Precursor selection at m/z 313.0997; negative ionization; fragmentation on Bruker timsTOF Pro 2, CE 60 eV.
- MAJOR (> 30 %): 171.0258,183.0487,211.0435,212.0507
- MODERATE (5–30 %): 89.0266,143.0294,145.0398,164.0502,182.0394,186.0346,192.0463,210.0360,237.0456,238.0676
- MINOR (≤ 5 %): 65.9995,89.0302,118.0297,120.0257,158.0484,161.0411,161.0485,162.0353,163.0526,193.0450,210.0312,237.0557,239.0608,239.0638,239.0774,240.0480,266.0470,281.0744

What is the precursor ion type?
[M-H]-
Formula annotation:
C17H15FN2O3
Output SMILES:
c1(-c2onc3ccc(C(=O)NC(C)CO)cc23)ccc(F)cc1
